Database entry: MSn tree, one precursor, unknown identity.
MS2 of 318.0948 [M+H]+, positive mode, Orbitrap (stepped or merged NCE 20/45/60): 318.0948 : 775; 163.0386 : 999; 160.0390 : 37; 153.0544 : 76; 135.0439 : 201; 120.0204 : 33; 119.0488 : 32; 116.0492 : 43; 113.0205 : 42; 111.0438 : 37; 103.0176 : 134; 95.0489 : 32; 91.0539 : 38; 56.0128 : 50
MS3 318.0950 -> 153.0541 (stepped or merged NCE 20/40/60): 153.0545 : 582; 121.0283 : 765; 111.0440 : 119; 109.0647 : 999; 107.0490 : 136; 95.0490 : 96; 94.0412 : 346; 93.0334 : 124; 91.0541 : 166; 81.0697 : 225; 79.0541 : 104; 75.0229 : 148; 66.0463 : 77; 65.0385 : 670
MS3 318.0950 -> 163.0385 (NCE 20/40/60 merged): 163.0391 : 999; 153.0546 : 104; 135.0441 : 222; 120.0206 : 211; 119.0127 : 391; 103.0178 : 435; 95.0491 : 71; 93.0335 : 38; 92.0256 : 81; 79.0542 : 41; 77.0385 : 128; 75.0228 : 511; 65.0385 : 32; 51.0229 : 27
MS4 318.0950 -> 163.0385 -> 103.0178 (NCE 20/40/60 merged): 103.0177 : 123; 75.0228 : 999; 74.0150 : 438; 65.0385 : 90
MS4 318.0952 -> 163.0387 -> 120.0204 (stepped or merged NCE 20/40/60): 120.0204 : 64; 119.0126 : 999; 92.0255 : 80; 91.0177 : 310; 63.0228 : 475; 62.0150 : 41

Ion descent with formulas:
C14H15F3NO4+ -(C5H8F3NO)-> C9H7O3+ -(C2H4O2)-> C7H3O+
C14H15F3NO4+ -(C5H8F3NO)-> C9H7O3+ -(C2H3O)-> C7H4O2+
{"formula": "C14H14F3NO4", "smiles": "COC(=O)c1ccc(C(=O)N2CC(OCC(F)(F)F)C2)cc1"}
